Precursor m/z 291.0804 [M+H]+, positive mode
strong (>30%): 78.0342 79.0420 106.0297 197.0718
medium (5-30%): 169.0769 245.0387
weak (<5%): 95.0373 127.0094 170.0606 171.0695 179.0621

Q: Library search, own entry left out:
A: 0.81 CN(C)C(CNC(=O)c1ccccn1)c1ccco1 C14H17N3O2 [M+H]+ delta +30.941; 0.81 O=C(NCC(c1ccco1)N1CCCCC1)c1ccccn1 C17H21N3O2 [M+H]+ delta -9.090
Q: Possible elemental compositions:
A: C14H14N2O3S (+2.1 ppm), C10H14N2O8 (-6.5 ppm), C6H13ClF2N6O3 (+8.8 ppm); 54 CHNOPSFCl formulas within 10 ppm
Q: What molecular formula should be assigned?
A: C14H14N2O3S
Q: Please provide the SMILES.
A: c1ccc(C(=O)Nc2ccccc2S(=O)(=O)CC)cn1
Q: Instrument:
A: Bruker timsTOF Pro 2
Q: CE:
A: 40 eV
Q: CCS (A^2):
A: 169.1
